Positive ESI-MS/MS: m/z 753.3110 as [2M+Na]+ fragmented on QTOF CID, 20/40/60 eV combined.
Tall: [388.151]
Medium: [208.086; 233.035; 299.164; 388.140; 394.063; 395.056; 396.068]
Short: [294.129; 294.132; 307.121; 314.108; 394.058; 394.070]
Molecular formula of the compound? C18H19N7O2. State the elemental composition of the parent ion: C36H38N14NaO4+. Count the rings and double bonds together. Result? 13. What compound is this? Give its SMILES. CC(=O)N1CCc2c(NC(=O)C(C)n3cnc4c(N)ncnc43)cccc21. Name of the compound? N-(1-acetyl-2,3-dihydro-1H-indol-4-yl)-2-(6-amino-9H-purin-9-yl)propanamide.
